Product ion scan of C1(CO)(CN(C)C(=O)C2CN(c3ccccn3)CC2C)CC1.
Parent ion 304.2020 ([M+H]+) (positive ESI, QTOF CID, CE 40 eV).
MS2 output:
MAJOR: 171.0927; 189.1030
MODERATE: 98.0973; 107.0611; 161.1084; 174.0799
MINOR: 78.0345; 83.0497; 144.0816; 146.0854; 159.0927
CCS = 170.8
